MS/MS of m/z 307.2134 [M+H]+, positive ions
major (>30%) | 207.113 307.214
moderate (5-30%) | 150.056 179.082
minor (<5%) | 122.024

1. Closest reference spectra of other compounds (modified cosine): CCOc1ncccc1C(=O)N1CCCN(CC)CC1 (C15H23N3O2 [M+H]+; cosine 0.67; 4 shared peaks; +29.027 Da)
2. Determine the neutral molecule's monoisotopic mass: 306.2056
3. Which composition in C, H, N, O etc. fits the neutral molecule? C16H26N4O2
4. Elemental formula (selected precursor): C16H27N4O2+
5. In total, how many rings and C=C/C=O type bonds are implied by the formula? 6
6. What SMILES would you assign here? N1(C)CCN(C(C)CNC(=O)c2cccnc2OCC)CC1
7. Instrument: Bruker timsTOF Pro 2
8. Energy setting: 20 eV
9. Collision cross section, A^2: 175.1
